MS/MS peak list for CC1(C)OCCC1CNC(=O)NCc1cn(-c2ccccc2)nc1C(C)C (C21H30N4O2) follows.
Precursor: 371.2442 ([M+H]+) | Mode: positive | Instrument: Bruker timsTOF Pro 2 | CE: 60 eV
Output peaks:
77.039: 8 C6H5+
104.050: 8 C7H6N+
117.058: 23
128.050: 21 C9H6N+
130.066: 40
145.077: 29 C9H9N2+
157.077: 100 C10H9N2+
159.092: 13 C10H11N2+
171.093: 16 C11H11N2+
199.124: 32 C13H15N2+
200.082: 48 C11H10N3O+
242.129: 20 C14H16N3O+
CCS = 200.9
